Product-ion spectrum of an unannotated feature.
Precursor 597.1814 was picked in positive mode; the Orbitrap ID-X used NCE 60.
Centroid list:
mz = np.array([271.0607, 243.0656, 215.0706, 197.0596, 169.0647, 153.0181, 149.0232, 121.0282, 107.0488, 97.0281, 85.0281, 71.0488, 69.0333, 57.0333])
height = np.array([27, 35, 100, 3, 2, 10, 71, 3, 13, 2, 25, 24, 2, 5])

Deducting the [M+H]+ adduct from the precursor gives 597.1814 - 1.0073 = 596.1741 Da.
Formula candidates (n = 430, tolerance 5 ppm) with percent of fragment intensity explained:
C27H32O15 0.0 ppm, 100%
C23H28F4N4O10 -0.1 ppm, 100%
C33H24N8O2S -0.3 ppm, 100%
Candidate C27H32O15 preferred (0.0 ppm, RDBE 12); candidates such as C23H28F4N4O10 achieve the same coverage only with more heteroatom kinds.
Taking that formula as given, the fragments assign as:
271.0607 C15H11O5+, loss of C12H22O10
243.0656 C14H11O4+, loss of C13H22O11
215.0706 C13H11O3+, loss of C14H22O12
149.0232 C8H5O3+, loss of C19H28O12
107.0488 C7H7O+, loss of C20H26O14; hydroxybenzyl
85.0281 C4H5O2+, loss of C23H28O13
71.0488 C4H7O+, loss of C23H26O14
Give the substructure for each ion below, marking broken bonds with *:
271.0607 *c1cc(O)cc2c1C(=O)C(O)(Cc1ccc(O)cc1)O2
149.0232 *OC(*)(O)Cc1ccc(O)cc1
107.0488 *Cc1ccc(O)cc1
85.0281 *C(C)C(O)C(*)O
Result: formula C27H32O15, SMILES CC1OC(OCC2OC(Oc3cc(O)cc4c3C(=O)C(O)(Cc3ccc(O)cc3)O4)C(O)C(O)C2O)C(O)C(O)C1O
Closely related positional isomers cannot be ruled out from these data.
